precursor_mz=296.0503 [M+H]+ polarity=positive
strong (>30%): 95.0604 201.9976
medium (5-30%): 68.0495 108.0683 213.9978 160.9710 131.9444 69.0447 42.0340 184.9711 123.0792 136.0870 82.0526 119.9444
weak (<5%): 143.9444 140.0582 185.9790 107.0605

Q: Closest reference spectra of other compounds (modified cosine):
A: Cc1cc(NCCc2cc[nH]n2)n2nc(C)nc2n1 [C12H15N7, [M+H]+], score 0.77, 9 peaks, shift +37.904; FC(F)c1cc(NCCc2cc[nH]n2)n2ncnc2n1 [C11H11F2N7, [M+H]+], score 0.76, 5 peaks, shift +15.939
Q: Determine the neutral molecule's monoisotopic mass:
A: 295.0433
Q: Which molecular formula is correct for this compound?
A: C11H14BrN5
Q: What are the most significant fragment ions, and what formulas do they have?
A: 201.9976 C6H9BrN3+; 108.0683 C6H8N2+; 95.0604 C5H7N2+
Q: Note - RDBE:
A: 7
Q: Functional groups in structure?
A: pyrazole, pyrimidine, aryl bromide
Q: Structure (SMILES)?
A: Cc1nc(C)c(Br)c(NCCc2ccn[nH]2)n1
Q: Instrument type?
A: Orbitrap ID-X
Q: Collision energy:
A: 60% (normalized)
